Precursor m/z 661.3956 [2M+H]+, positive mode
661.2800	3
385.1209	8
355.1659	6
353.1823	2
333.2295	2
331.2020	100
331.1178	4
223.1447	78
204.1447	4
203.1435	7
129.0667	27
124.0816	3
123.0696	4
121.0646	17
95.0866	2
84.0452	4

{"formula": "C19H26N2O3", "precursor_ion": "C38H53N4O6+", "smiles": "COc1ccc(C2(CNC(=O)C3CCC(=O)N3)CCCCC2)cc1", "instrument": "Bruker timsTOF Pro 2", "collision_energy": "40 eV", "ccs": "257.8"}
